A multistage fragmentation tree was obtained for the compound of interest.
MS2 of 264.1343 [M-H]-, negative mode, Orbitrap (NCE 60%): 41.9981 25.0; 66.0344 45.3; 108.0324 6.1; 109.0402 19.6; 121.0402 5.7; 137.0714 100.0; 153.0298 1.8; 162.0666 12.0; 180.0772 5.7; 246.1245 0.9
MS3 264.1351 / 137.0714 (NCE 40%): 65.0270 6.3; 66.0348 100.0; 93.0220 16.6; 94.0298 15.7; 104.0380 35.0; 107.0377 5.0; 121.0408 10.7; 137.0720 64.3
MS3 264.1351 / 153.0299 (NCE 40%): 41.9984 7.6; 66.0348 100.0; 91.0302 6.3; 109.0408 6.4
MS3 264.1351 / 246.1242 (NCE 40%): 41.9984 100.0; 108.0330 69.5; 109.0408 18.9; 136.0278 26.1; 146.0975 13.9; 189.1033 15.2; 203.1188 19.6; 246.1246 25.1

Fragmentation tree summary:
C13H18N3O3-, minus C6H9NO2 gives C7H9N2O-
C13H18N3O3-, minus H2O gives C13H16N3O2-
Formula: C13H19N3O3
Smiles: CN(CC1(O)CCCC1)C(=O)c1cc(C(N)=O)c[nH]1
